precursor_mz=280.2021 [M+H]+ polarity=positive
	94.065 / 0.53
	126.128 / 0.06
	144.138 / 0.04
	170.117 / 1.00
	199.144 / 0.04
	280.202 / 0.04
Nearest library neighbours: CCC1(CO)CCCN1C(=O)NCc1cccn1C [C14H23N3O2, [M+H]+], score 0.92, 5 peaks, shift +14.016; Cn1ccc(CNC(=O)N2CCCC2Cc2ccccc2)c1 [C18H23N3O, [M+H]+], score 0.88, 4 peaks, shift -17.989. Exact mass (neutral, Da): 279.1947. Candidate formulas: C15H25N3O2 (+0.5 ppm), C8H25N9S (-1.9 ppm), C10H26ClN7 (+3.6 ppm); 4 CHNOPSFCl formulas within 5 ppm. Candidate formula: C15H25N3O2. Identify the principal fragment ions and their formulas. 170.117 C9H16NO2+; 126.128 C8H16N+; 94.065 C6H8N+. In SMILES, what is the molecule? CCC1(CO)CCN(C(=O)NCc2cccn2C)CC1. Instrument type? Orbitrap ID-X. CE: NCE 20.
